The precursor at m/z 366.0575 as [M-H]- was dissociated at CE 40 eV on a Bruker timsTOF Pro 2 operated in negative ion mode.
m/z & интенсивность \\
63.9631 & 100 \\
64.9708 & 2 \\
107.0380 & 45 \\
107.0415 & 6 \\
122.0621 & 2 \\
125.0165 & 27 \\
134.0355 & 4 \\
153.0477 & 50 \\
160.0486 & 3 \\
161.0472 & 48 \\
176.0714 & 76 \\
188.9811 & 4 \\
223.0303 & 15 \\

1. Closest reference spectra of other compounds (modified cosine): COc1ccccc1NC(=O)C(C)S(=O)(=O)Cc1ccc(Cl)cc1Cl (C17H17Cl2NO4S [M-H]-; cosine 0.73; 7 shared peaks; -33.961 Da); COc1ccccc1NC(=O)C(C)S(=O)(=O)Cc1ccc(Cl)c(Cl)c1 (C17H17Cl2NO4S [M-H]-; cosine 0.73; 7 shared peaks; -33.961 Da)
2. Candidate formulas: C17H18ClNO4S (+0.7 ppm), C18H13F4NOS (-1.7 ppm), C12H13ClF3N5O3 (-3.1 ppm); 139 CHNOPSFCl formulas within 10 ppm
3. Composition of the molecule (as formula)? C17H18ClNO4S
4. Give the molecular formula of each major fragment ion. 176.0714 C10H10NO2-; 161.0472 C9H7NO2-; 125.0165 C7H6Cl-; 107.0380 C6H5NO-; 63.9631 O2S-
5. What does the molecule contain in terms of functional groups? amide; sulfone; methoxy; benzene ring; aryl chloride
6. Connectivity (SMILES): COc1ccccc1NC(=O)C(C)S(=O)(=O)Cc1cccc(Cl)c1
